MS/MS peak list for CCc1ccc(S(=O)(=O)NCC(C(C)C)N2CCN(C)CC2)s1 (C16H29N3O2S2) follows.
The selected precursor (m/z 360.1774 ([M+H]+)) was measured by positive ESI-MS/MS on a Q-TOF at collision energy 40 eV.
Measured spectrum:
[174.989,100.0] [101.108,34.1] [127.022,10.9] [113.108,9.7] [176.985,9.5] [99.027,8.4] [70.066,6.2] [155.154,5.0] [360.177,3.7] [204.015,3.3] [111.027,3.3] [99.092,3.1] [169.171,2.3] [98.084,2.3]
Collision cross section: 183.7
